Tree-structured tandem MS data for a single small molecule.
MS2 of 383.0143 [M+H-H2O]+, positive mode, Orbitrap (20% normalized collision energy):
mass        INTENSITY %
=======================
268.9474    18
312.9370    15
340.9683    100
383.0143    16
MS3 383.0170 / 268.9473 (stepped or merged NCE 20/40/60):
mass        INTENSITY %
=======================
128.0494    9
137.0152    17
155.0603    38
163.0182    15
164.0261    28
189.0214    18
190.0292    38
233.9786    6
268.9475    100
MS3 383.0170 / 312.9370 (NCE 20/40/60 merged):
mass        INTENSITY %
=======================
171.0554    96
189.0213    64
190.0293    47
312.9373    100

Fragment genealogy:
C16H17BrClN2O2+, minus C6H10O2 gives C10H7BrClN2+
C16H17BrClN2O2+, minus C5H10 gives C11H7BrClN2O2+
{"formula": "C16H18BrClN2O3", "smiles": "CCOC(=O)c1nc(Br)n(C(C)C)c1C(O)c1ccc(Cl)cc1"}
